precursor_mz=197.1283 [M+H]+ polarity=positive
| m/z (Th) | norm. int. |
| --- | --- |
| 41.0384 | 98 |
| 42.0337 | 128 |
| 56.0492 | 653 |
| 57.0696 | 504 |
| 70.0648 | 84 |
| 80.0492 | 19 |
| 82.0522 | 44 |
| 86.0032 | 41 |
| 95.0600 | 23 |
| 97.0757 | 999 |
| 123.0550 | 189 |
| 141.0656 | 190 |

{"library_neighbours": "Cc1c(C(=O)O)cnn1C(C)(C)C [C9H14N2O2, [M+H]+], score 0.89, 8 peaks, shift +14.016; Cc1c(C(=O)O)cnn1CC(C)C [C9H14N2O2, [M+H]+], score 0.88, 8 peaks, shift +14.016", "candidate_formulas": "C10H16N2O2 (-0.8 ppm), C5H17ClN6 (+3.6 ppm)", "formula": "C10H16N2O2", "neutral_losses": "C4H8 (butene) to 141.0656", "diagnostic_ions": "57.0696 = butyl cation", "groups": "carboxylic acid; pyrazole", "smiles": "Cc1nn(C(C)(C)C)c(C)c1C(=O)O", "instrument": "Orbitrap ID-X", "collision_energy": "NCE 60%"}
